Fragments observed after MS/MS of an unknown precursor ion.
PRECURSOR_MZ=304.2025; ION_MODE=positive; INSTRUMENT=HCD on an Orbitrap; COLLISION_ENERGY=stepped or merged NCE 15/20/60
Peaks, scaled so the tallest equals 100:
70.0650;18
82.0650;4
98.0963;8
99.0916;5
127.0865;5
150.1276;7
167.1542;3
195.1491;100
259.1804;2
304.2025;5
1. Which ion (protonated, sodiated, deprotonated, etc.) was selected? [M+H]+
2. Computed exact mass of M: 303.1947
3. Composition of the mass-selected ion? C17H26N3O2+
4. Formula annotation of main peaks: 195.1491 C11H19N2O+, 98.0963 C6H12N+, 70.0650 C4H8N+
5. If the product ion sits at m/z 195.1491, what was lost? C6H7NO
6. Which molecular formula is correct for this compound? C17H25N3O2
7. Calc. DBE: 7
8. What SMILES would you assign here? Cc1cnccc1OCC1CCN(C2CCCNC2=O)CC1
